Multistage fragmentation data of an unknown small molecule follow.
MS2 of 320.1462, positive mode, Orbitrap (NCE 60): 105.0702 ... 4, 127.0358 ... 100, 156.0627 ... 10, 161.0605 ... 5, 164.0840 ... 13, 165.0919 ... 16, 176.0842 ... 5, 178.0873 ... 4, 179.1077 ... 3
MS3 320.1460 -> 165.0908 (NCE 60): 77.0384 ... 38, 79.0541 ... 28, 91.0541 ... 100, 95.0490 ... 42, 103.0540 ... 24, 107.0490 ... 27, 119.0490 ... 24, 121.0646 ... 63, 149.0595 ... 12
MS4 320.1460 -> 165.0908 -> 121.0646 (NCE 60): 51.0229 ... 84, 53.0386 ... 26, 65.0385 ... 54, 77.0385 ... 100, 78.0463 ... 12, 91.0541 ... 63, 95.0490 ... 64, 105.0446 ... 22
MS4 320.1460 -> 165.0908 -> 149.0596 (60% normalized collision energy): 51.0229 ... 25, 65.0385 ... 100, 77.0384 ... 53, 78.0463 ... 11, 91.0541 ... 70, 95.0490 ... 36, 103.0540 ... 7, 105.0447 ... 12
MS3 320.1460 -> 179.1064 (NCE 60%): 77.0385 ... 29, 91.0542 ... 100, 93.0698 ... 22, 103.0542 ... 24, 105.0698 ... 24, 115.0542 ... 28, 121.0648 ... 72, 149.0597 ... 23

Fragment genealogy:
C18H20F2NO2+ -(C8H7F2N)-> C10H13O2+ -(C2H4O)-> C8H9O+
C18H20F2NO2+ -(C8H7F2N)-> C10H13O2+ -(CH4)-> C9H9O2+
C18H20F2NO2+ -(C7H5F2N)-> C11H15O2+
1. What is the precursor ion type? [M+H]+
2. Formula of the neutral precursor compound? C18H19F2NO2
3. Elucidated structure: COc1cc2c(cc1OC)CN(Cc1cc(F)cc(F)c1)CC2
